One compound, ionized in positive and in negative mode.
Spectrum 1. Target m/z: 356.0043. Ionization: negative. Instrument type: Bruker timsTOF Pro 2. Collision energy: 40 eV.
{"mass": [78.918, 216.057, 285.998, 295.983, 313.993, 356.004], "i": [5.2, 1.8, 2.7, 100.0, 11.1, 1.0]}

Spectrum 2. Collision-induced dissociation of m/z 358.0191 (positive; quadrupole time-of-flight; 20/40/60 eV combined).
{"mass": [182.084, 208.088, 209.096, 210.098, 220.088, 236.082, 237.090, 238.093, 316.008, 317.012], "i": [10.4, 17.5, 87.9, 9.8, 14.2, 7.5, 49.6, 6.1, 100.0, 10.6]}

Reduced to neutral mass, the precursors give 357.0116 from 356.0043 as [M-H]-; 357.0118 from 358.0191 as [M+H]+.
FORMULA	C16H12BrN3O2
FRAGMENTS	from the [M+H]+ precursor, 316.008 C14H11BrN3O+, 236.082 C14H10N3O+, 220.088 C14H10N3+, 208.088 C13H10N3+
SMILES	Oc1nc2ccccc2nc1-c1ccc(Br)cc1NC(C)=O
